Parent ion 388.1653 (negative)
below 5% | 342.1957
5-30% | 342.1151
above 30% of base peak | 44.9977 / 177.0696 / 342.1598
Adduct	[M+HCOO]-
Formula	C14H25N5O3S
Fragments	342.1598 C14H24N5O3S-; 177.0696 C6H13N2O2S-
Neutral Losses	CH2O2 (formic acid from the adduct) to 342.1598
Smiles	CCn1nc(C)c(NC(=O)N2CCCN(S(C)(=O)=O)CC2)c1C
Instrument	Orbitrap ID-X
Collision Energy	15% (normalized)
